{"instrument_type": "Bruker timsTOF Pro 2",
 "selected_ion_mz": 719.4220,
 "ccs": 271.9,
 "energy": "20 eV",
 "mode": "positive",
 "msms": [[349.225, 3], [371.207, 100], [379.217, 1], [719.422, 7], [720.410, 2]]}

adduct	[2M+Na]+
formula	C18H28N4O3
precursor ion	C36H56N8NaO6+
rdbe	7
